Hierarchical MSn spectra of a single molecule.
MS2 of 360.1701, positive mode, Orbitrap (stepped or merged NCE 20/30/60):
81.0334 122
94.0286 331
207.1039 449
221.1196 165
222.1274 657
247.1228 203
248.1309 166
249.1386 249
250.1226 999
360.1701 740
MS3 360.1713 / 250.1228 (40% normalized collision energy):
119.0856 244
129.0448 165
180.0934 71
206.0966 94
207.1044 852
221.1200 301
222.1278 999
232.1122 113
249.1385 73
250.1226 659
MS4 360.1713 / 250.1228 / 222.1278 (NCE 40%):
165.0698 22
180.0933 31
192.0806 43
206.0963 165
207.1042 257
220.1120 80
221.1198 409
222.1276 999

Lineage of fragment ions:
C22H22N3O2+, minus C5H6N2O gives C17H16NO+, minus CO gives C16H16N+
What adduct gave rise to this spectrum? [M+H]+. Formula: C22H21N3O2. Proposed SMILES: Cc1cc2c(cc1C)CN(c1cccc(C(=O)NN=Cc3ccco3)c1)C2.
